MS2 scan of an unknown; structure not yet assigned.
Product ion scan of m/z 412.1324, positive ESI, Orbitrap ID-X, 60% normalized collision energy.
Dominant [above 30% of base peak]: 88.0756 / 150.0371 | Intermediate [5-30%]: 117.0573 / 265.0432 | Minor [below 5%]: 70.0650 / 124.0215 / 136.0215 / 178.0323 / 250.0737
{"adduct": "[M+H]+", "neutral_mass": "411.1253", "precursor_ion": "C21H22N3O4S+", "fragments": "150.0371 C8H8NS+, 117.0573 C8H7N+, 88.0756 C4H10NO+", "formula": "C21H21N3O4S", "rdbe": "13", "groups": "amide; lactam; thioether; benzene ring; morpholine", "name": "N-[2-(4-morpholinylcarbonyl)phenyl]-2-(3-oxo-2,3-dihydro-4H-1,4-benzothiazin-4-yl)acetamide", "smiles": "O=C(CN1C(=O)CSc2ccccc21)Nc1ccccc1C(=O)N1CCOCC1"}
